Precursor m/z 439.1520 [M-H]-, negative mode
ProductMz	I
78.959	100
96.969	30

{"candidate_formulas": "C23H30ClFO3S (+1.0 ppm), C21H29O8P (-1.7 ppm), C14H26F5N4O4P (-4.3 ppm); 118 CHNOPSFCl formulas within 5 ppm", "formula": "C21H29O8P", "diagnostic_ions": "96.969 = dihydrogen phosphate; 78.959 = metaphosphate", "rdbe": "8", "class": "Lipids and lipid-like molecules > Steroids and steroid derivatives > Pregnane steroids", "groups": "ketone, alcohol, phosphate, steroid-type tetracycle", "name": "Prednisolone phosphate", "smiles": "C1=C2CCC3C(C(O)CC4(C)C3CCC4(O)C(=O)COP(=O)(O)O)C2(C)C=CC1=O", "instrument": "Orbitrap ID-X", "collision_energy": "NCE 60%"}
